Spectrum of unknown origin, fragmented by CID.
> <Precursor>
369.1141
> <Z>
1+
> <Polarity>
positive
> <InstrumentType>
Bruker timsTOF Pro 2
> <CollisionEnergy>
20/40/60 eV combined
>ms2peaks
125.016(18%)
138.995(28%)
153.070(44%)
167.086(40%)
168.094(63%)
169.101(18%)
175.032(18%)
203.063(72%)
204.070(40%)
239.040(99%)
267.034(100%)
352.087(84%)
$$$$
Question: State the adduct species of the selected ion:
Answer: [M+H]+
Question: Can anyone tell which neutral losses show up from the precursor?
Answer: H3N (ammonia) to 352.087
Question: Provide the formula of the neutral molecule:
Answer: C18H22Cl2N2O2
Question: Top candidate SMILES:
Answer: CC(CC(N)=O)NC(=O)C1C(C=C(Cl)c2ccc(Cl)cc2)C1(C)C
